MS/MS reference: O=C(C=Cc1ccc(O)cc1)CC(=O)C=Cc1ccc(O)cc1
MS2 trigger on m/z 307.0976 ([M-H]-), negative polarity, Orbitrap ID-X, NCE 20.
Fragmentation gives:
strong (>30%): 119.0501 [C8H7O-] 143.0501 [C10H7O-] 187.0397 [C11H7O3-]
medium (5-30%): 145.0294 [C9H5O2-] 307.0964 [C19H15O4-]
